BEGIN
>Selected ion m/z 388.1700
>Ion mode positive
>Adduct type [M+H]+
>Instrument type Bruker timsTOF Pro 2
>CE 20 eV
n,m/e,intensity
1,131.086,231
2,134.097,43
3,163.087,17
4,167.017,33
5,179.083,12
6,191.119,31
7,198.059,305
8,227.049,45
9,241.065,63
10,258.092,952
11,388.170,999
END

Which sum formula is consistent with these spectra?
C20H25N3O3S
For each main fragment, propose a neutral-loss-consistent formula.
258.092 C18H12NO+, 198.059 C9H12NO2S+, 131.086 C10H11+
Anyone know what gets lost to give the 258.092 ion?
C2H14N2O2S
SMILES:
CNS(=O)(=O)c1ccc(C(C)NC(=O)NC2(C)Cc3ccccc3C2)cc1
